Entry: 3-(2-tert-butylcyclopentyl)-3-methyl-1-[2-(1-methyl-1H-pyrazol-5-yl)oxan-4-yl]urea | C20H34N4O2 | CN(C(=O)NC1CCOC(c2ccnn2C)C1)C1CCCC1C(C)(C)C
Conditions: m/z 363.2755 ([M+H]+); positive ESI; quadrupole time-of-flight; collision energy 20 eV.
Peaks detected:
109.0762 <10.4> C6H9N2+
121.0763 <27.9> C7H9N2+
125.1328 <42.6> C9H17+
135.0918 <2.4> C8H11N2+
147.0918 <3.7> C9H11N2+
165.1027 <100.0> C9H13N2O+
182.1544 <9.0> C11H20NO+
199.1809 <12.5> C11H23N2O+
225.1969 <3.5> C13H25N2O+
255.2070 <54.7> C14H27N2O2+
363.2763 <38.7> C20H35N4O2+
CCS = 199.2
